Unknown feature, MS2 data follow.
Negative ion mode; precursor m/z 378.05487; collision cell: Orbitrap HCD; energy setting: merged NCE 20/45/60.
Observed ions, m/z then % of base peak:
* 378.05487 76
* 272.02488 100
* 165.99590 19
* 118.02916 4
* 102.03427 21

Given [M-H]-, one obtains M = 378.05487 + 1.0073 = 379.0621 Da.
Taking C19H13N3O4S from the 80 candidates at 5 ppm (-1.4 ppm error, RDBE 15).
My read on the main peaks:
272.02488 C13H8N2O3S-, loss of C6H4NO
165.99590 C7H4NO2S-, loss of C12H8N2O2
118.02916 C7H4NO-, loss of C12H8N2O3S
102.03427 C7H4N-, loss of C12H8N2O4S
Fragment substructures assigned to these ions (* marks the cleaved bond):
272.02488 *Oc1ccc(NC2=NS(=O)(=O)c3ccccc32)cc1
165.99590 *C1=NS(=O)(=O)c2ccccc21
Best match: 4-[(1,1-dioxido-1,2-benzisothiazol-3-yl)amino]phenyl nicotinate (C19H13N3O4S), SMILES O=C(Oc1ccc(NC2=NS(=O)(=O)c3ccccc32)cc1)c1cccnc1
